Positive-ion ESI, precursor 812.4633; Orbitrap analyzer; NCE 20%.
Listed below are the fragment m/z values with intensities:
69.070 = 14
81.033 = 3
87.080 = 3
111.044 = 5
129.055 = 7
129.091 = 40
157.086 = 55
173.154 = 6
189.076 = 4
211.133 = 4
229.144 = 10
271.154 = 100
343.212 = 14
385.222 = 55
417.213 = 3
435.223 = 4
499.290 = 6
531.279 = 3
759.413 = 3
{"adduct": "[M+NH4]+", "formula": "C38H66O17", "smiles": "CCC(C)C(OC(=O)C(OC(=O)C(OC(=O)C(OC(=O)C(OC(C)=O)C(C)CC)C(C)CC)C(C)CC)C(C)CC)C(=O)OCC(O)C(O)C(O)C(O)CO"}
